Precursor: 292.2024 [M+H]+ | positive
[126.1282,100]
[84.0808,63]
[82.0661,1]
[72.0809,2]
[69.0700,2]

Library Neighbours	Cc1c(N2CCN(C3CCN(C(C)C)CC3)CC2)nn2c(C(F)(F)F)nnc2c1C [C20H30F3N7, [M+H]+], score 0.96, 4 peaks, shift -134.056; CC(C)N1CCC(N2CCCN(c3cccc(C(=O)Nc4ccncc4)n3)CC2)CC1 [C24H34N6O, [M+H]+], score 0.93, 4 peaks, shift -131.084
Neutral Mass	291.1947
Candidate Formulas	C16H25N3O2 (+1.5 ppm), C11H26ClN7 (+4.5 ppm), C15H30ClNO2 (-4.8 ppm); 8 CHNOPSFCl formulas within 10 ppm
Formula	C16H25N3O2
Rdbe	6
Smiles	CC(C)N1CCC(Nc2cccc(NC(=O)CO)c2)CC1
Instrument	Bruker timsTOF Pro 2
Collision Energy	40 eV
Ccs	167.8
